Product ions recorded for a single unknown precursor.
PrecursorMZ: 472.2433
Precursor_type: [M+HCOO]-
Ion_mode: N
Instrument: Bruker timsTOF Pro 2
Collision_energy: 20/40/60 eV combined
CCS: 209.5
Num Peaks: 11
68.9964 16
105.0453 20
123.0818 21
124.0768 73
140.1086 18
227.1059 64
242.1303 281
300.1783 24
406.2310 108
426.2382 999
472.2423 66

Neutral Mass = 427.2447
Precursor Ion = C23H33F3N3O4-
Fragments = 426.2382 C22H31F3N3O2-; 406.2310 C22H30F2N3O2-; 242.1303 C14H16N3O-; 124.0768 C7H10NO-
Neutral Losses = CH2O2 (formic acid from the adduct) to 426.2382
Formula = C22H32F3N3O2
Rdbe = 7
Groups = amide; trifluoromethyl
Smiles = Cn1ccc(C(NC(=O)C2CCC(NC(=O)CC3CCCCC3)CC2)C(F)(F)F)c1
